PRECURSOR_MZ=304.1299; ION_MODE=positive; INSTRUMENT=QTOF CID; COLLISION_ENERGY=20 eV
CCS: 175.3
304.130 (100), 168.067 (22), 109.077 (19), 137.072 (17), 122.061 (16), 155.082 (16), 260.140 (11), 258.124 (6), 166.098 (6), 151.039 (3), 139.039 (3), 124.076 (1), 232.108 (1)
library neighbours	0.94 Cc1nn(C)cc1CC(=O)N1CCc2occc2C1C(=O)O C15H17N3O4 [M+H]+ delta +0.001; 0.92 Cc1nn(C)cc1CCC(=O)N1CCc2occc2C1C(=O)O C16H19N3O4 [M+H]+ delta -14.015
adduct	[M+H]+
candidate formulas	C10H20F3N3O2S (-0.7 ppm), C15H17N3O4 (+2.4 ppm), C7H22ClN7O2S (-5.9 ppm), C10H23FNO6P (-6.9 ppm), C9H22ClN3O6 (+9.6 ppm); 36 CHNOPSFCl formulas within 10 ppm
formula	C15H17N3O4
neutral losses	CO2 (carbon dioxide) to 260.140
groups	carboxylic acid; amide; furan; pyrazole
smiles	CCn1cc(CC(=O)N2CCc3occc3C2C(=O)O)cn1
name	5-[2-(1-ethyl-1H-pyrazol-4-yl)acetyl]-4H,5H,6H,7H-furo[3,2-c]pyridine-4-carboxylic acid
